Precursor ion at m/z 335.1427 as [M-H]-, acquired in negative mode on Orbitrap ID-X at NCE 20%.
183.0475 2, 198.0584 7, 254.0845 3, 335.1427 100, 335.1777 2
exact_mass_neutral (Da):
336.1508
Write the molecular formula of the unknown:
C17H24N2O3S
State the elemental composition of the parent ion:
C17H23N2O3S-
Tentative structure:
Cc1cc(C)c(S(=O)(=O)NCCC(O)c2cccn2C)cc1C
